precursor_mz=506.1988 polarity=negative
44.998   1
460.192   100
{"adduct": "[M+HCOO]-", "neutral_mass": "461.2002", "formula": "C28H28FNO4", "fragments": "460.192 C28H27FNO4-", "rdbe": "15", "class": "Flavonoids / Hydroxyflavonoids", "smiles": "CC1=C(c2cccc(O)c2)C(c2ccc(OCCN3CC(CF)C3)cc2)Oc2ccc(O)cc21", "instrument": "Orbitrap ID-X", "collision_energy": "NCE 15"}
